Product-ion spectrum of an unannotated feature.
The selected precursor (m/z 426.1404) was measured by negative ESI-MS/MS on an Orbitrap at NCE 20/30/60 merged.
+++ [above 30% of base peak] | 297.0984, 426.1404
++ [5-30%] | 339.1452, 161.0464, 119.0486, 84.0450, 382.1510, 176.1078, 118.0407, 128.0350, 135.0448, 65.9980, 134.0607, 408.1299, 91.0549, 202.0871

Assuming [M-H]-, subtracting the adduct gives 426.1404 + 1.0073 = 427.1477 Da for the neutral.
Within 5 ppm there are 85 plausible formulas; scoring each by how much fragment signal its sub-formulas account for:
C14H22N9O5P -1.1 ppm, 86%
C12H25N7O8S -2.0 ppm, 93%
C17H25ClF3N3O4 -2.1 ppm, 93%
C20H21N5O6 -3.5 ppm, 100%
Scoring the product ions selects C20H21N5O6 (mass error -3.5 ppm, RDBE 13).
Reading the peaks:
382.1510 C19H20N5O4-, loss of carbon dioxide (CO2)
339.1452 C18H19N4O3-, loss of C2HNO3
176.1078 C11H14NO-, loss of C9H6N4O5
161.0464 C7H5N4O-, loss of C13H15NO5
119.0486 C6H5N3-, loss of C14H15N2O6
118.0407 C6H4N3-, loss of C14H16N2O6
84.0450 C4H6NO-, loss of C16H14N4O5
Bond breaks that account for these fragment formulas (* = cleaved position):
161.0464 *CC1=CN=C2NC(N)=NC(=O)C12
Identified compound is Pemetrexed (disodium hemipenta; C20H21N5O6; NC1=NC(=O)C2C(CCc3ccc(C(=O)NC(CCC(=O)O)C(=O)O)cc3)=CN=C2N1
